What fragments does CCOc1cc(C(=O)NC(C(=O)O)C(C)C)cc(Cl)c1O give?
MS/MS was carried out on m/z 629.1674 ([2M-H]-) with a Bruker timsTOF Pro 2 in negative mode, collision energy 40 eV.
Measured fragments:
major, over 30%:
314.080 [C14H17ClNO5-]
moderate, 5 to 30%:
142.051 [C6H8NO3-] 171.022 [C8H8ClO2-] 234.113 [C13H16NO3-] 270.090 [C13H17ClNO3-]
